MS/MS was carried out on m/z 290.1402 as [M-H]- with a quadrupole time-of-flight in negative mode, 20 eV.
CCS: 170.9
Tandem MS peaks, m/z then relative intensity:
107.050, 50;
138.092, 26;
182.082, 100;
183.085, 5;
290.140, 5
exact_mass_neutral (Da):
291.1471
Which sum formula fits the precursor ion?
C16H20NO4-
What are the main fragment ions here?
182.082 C9H12NO3-; 138.092 C8H12NO-; 107.050 C7H7O-
m/z 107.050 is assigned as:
C7H7O-
What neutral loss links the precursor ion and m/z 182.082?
C7H8O
State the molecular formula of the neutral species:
C16H21NO4
How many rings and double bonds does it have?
7
Key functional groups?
carboxylic acid, amide, benzene ring, piperidine
Annotated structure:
Cc1cccc(OCCC(=O)N2CCCC(C(=O)O)C2)c1
